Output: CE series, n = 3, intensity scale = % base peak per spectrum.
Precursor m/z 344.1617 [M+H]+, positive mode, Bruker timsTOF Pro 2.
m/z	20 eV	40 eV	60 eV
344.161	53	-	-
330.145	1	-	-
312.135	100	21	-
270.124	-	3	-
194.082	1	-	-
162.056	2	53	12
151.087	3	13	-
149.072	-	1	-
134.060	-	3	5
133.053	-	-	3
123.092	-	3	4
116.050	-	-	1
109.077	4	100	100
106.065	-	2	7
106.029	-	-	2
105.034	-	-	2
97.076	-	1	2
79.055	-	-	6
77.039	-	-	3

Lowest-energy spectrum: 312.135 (C17H18N3O3+) on top. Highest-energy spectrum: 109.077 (C6H9N2+) on top.
FRAGMENTS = 312.135 C17H18N3O3+, 162.056 C9H8NO2+, 151.087 C8H11N2O+, 109.077 C6H9N2+
FORMULA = C18H21N3O4
SMILES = COC(=O)c1cccc2c1OCCN2C(=O)CCc1cnn(C)c1C
